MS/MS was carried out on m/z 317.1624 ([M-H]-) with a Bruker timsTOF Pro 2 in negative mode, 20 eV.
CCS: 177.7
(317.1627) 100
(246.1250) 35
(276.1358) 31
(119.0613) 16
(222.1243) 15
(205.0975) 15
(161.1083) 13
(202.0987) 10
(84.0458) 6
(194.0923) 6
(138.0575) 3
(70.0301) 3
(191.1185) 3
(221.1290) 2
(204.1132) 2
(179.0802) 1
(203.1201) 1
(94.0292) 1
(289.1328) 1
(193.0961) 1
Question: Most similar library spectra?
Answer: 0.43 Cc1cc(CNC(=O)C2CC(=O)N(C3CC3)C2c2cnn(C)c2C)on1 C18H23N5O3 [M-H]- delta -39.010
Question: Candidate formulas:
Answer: C8H24ClFN8O2 (+0.6 ppm), C11H25F3N4OS (-1.4 ppm), C16H22N4O3 (+1.5 ppm), C10H24F2N4O5 (-5.7 ppm), C15H26O7 (+5.7 ppm); 24 CHNOPSFCl formulas within 10 ppm
Question: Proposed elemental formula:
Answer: C16H22N4O3
Question: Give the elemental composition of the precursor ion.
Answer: C16H21N4O3-
Question: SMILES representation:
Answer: Cc1cc(CNC(=O)C2CCOC2c2ccnn2C(C)C)on1
Question: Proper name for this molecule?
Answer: (2S,3S)-N-[(3-methyl-1,2-oxazol-5-yl)methyl]-2-[1-(propan-2-yl)-1H-pyrazol-5-yl]oxolane-3-carboxamide
